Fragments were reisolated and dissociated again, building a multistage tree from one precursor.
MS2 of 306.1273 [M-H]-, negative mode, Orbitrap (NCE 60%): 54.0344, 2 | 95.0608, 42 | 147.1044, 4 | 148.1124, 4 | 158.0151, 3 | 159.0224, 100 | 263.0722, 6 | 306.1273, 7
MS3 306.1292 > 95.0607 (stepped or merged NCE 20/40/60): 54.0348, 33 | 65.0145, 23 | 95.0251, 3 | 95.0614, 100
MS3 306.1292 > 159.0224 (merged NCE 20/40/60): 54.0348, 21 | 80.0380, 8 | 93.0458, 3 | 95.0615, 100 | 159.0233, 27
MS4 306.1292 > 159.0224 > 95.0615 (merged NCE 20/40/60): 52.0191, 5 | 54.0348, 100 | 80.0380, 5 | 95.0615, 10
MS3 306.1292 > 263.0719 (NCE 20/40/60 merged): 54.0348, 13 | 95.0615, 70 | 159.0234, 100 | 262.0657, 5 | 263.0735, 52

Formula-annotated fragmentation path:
C15H20N3O2S- -(C10H13NO2S)-> C5H7N2-
C15H20N3O2S- -(C10H13N)-> C5H7N2O2S- -(O2S)-> C5H7N2-
C15H20N3O2S- -(C3H7)-> C12H13N3O2S-
Neutral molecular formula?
C15H21N3O2S
Write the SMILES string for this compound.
CCCCc1ccc(NS(=O)(=O)c2cn(C)nc2C)cc1
